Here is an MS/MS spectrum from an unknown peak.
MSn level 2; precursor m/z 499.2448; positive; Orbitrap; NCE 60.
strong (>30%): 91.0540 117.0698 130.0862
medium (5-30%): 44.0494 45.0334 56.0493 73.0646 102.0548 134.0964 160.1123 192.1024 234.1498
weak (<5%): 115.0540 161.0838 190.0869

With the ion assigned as [M+H]+, the free molecule has mass 499.2448 - 1.0073 = 498.2375.
We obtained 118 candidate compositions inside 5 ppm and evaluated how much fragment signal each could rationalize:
C28H38N2O2S2 +0.1 ppm, 100%
C24H35FN2O8 -0.4 ppm, 100%
C28H30N6O3 -0.8 ppm, 100%
C27H34N2O7 +1.9 ppm, 100%
Fragments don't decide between C27H34N2O7 and C28H30N6O3 here. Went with C27H34N2O7 (+1.9 ppm, RDBE 12).
Explained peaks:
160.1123 C11H14N+, loss of C16H21NO7
134.0964 C9H12N+, loss of C18H23NO7
130.0862 C6H12NO2+, loss of C21H23NO5
117.0698 C9H9+, loss of C18H26N2O7
102.0548 C4H8NO2+, loss of C23H27NO5
91.0540 C7H7+, loss of C20H28N2O7; benzyl/tropylium
56.0493 C3H6N+, loss of C24H29NO7
Record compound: Moexipril [C27H34N2O7] c1(OC)cc2c(cc1OC)CC(C(=O)O)N(C(=O)C(C)NC(CCc1ccccc1)C(=O)OCC)C2
So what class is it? Carboxylic acids and derivatives / Amino acids, peptides, and analogues
